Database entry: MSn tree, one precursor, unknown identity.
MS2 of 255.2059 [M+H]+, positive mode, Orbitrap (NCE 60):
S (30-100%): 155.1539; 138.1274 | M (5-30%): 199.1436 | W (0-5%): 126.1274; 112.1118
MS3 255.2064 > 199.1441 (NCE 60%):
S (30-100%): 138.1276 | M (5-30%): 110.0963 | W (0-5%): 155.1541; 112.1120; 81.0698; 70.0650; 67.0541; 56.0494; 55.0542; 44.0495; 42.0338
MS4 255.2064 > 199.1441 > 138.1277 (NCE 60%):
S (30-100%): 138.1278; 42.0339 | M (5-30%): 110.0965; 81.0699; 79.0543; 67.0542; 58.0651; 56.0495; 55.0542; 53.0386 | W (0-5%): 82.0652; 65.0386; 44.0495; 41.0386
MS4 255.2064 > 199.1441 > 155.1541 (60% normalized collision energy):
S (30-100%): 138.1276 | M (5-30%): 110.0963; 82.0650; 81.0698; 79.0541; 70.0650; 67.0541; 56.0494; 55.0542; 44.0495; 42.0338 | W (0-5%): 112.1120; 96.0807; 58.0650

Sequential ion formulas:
C14H27N2O2+ -(C4H8)-> C10H19N2O2+ -(CH3NO2)-> C9H16N+
C14H27N2O2+ -(C4H8)-> C10H19N2O2+ -(CO2)-> C9H19N2+
Formula	C14H26N2O2
Smiles	C1CN(C(=O)OC(C)(C)C)CCC12CCNCC2
